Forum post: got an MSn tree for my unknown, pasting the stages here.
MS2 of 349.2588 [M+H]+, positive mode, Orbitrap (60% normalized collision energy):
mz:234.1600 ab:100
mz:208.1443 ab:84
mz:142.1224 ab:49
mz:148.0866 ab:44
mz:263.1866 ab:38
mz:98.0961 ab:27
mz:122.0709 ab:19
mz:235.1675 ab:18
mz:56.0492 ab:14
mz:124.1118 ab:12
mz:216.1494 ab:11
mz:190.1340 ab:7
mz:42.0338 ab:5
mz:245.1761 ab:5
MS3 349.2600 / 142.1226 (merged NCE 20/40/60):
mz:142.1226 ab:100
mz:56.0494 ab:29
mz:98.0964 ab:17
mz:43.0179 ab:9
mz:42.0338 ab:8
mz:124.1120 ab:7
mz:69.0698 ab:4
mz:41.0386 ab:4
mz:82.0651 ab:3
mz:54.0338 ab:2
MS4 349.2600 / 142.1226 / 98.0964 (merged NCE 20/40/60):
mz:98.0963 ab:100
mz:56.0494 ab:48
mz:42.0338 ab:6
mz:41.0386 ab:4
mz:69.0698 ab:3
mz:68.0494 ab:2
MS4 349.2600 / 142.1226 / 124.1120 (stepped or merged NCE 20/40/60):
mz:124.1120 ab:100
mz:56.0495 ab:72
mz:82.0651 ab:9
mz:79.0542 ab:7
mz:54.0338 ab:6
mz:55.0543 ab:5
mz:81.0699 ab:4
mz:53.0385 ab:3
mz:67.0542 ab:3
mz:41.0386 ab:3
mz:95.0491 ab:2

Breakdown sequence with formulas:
C19H33N4O2+, minus C11H17N3O gives C8H16NO+, minus C2H4O gives C6H12N+
C19H33N4O2+, minus C11H17N3O gives C8H16NO+, minus H2O gives C8H14N+
FORMULA: C19H32N4O2
SMILES: Cc1cc(N2CCC(C)(O)CC2)nc(C(C)N2CCC(C)(O)CC2)n1
